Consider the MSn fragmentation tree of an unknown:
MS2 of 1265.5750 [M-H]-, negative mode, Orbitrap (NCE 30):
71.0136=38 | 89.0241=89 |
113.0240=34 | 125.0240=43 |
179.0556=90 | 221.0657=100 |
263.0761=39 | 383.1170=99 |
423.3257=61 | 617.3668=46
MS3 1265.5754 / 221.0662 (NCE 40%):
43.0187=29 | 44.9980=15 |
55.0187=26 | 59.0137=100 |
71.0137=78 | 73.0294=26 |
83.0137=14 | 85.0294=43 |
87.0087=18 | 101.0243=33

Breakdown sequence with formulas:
C59H93O29-, minus C51H80O22 gives C8H13O7-
1. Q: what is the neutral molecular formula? C59H94O29
2. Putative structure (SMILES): CC1(C)CCC2(C(=O)OC3OC(COC4OC(CO)C(O)C(O)C4OC4OC(CO)C(O)C(O)C4O)C(O)C(OC4OC(CO)C(O)C(O)C4O)C3O)CCC3(C)C(=CCC4C5(C)CCC(OC6OCC(O)C(O)C6O)C(C)(C(=O)O)C5CCC43C)C2C1
